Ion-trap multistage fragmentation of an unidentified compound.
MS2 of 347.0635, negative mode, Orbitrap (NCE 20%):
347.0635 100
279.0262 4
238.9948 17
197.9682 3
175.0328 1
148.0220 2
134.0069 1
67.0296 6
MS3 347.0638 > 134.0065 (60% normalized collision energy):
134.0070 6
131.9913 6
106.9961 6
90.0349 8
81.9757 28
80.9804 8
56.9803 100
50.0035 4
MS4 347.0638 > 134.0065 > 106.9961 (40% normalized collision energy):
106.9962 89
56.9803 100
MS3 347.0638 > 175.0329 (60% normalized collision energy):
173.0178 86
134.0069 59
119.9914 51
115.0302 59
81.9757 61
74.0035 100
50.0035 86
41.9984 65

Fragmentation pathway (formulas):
C15H15N4O2S2- -(C8H11N3O2S)-> C7H4NS- -(CHN)-> C6H3S-
adduct: [M-H]-
formula: C15H16N4O2S2
smiles: O=S(=O)(NC1CC(Cn2cccn2)C1)c1cnc2ccsc2c1
